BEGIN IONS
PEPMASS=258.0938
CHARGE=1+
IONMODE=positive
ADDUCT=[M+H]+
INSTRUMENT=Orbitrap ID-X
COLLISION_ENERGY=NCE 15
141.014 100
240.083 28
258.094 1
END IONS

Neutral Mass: 257.0863
Formula: C12H13F2NO3
Fragments: 240.083 C12H12F2NO2+; 141.014 C7H3F2O+
Smiles: O=C(O)CCCCNC(=O)c1cc(F)ccc1F
